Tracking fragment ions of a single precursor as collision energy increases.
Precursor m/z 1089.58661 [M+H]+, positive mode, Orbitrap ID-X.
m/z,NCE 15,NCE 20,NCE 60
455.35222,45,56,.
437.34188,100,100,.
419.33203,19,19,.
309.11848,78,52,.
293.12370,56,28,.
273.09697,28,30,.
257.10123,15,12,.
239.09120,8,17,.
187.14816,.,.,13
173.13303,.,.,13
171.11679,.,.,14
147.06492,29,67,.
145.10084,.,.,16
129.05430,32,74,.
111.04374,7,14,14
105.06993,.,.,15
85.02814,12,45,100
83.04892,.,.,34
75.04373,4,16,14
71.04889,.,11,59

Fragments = 147.06492 C6H11O4+; 129.05430 C6H9O3+; 111.04374 C6H7O2+; 85.02814 C4H5O2+; 83.04892 C5H7O+; 75.04373 C3H7O2+; 71.04889 C4H7O+
Formula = C54H88O22
Class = Lipids and lipid-like molecules > Prenol lipids > Terpene glycosides
Smiles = O1C(C)C(O)C(O)C(O)C1OC1C(OC2CCC3(C)C(CCC4(C)C3C=CC35OCC6(CCC(C)(C)CC63)C(OC3OC(C)C(O)C(O)C3O)CC45C)C2(C)CO)OC(CO)C(O)C1OC1OC(CO)C(O)C(O)C1O
